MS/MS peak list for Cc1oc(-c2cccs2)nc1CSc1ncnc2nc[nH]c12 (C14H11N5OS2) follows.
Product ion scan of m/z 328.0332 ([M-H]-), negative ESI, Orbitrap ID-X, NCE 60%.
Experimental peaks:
- 30-100%: 149.9997 [C5H2N4S-]; 151.0075 [C5H3N4S-]
- 5-30%: 57.9751; 92.0247
- 0-5%: 82.9954 [C4H3S-]; 117.0200 [C5HN4-]; 123.9967
